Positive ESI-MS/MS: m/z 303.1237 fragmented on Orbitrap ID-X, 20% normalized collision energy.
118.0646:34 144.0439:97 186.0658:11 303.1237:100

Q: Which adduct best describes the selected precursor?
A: [M+H]+
Q: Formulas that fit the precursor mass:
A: C11H24Cl2N2O3 (+0.1 ppm), C14H19FO6 (-0.5 ppm), C18H14N4O (-1.1 ppm), C9H20ClFN4O4 (+2.4 ppm), C8H23N4O4PS (-4.4 ppm); 22 CHNOPSFCl formulas within 5 ppm
Q: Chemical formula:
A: C18H14N4O
Q: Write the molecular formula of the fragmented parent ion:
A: C18H15N4O+
Q: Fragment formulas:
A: 186.0658 C10H8N3O+, 144.0439 C9H6NO+, 118.0646 C8H8N+
Q: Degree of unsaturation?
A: 14
Q: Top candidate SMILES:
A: O=C(Nc1cn[nH]c1-c1ccccc1)c1ccc2[nH]ccc2c1
